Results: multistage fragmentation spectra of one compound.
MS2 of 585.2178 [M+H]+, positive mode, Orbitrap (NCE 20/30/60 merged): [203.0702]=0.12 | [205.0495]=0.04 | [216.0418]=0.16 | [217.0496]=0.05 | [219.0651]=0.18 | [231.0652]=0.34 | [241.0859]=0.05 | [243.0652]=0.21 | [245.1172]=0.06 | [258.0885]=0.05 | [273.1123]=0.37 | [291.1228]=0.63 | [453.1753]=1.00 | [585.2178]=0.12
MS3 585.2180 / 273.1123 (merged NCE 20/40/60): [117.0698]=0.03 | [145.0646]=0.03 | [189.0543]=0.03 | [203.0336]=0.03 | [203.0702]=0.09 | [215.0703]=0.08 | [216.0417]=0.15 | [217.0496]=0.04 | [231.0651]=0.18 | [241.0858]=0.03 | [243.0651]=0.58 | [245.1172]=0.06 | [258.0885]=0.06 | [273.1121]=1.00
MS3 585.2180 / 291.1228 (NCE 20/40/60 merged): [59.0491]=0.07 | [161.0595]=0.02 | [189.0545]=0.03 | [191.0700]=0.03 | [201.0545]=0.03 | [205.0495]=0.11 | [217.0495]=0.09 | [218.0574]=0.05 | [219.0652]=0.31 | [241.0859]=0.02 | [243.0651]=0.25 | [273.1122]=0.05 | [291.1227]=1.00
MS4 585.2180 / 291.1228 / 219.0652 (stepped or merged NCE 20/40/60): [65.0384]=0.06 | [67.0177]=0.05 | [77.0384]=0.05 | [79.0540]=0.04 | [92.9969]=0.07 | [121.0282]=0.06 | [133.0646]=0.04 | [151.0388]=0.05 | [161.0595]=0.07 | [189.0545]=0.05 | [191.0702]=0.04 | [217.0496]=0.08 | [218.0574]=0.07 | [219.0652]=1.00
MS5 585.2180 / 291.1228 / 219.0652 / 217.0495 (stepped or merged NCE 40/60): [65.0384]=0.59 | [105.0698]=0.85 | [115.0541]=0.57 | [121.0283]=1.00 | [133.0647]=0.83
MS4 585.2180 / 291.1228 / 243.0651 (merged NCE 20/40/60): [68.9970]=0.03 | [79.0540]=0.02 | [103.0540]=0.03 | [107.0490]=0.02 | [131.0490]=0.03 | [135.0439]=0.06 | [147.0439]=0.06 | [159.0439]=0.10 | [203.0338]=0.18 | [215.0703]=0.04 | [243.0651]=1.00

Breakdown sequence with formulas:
C27H37O14+, minus C11H20O10 gives C16H17O4+
C27H37O14+, minus C11H18O9 gives C16H19O5+, minus C4H8O gives C12H11O4+, minus H2 gives C12H9O4+
C27H37O14+, minus C11H18O9 gives C16H19O5+, minus C2H8O gives C14H11O4+
Formula: C27H36O14
Smiles: COc1c2c(cc3oc(C)cc(=O)c13)OC(C(C)(C)OC1OC(COC3OCC(O)(CO)C3O)C(O)C(O)C1O)C2
